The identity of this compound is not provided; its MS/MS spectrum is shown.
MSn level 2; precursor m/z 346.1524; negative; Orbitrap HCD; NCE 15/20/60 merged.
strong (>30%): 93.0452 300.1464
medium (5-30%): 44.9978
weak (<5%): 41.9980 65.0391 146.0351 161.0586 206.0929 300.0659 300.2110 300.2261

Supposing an [M+HCOO]- ion, M works out to 346.1524 - 44.9982 = 301.1542 Da.
Within 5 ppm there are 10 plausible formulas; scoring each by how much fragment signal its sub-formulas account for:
C15H19N5O2 +1.1 ppm, 98%
C12H20FN5O3 -2.7 ppm, 98%
C10H20ClN9 +3.9 ppm, 98%
Equal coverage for C15H19N5O2 and C10H20ClN9 in the MS/MS; the formula we report is C15H19N5O2 (+1.1 ppm, RDBE 9).
With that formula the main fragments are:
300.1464 C15H18N5O2-, loss of formic acid from the adduct (CH2O2)
206.0929 C10H12N3O2-, loss of C6H8N2O2
93.0452 C5H5N2-, loss of C11H15N3O4
Candidate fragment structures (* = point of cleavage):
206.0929 *C(=O)NCC1(c2cnn(C)c2)CCCO1
93.0452 *c1ccnnc1C
Formula C15H19N5O2 - structure Cc1nnccc1C(=O)NCC1(c2cnn(C)c2)CCCO1.
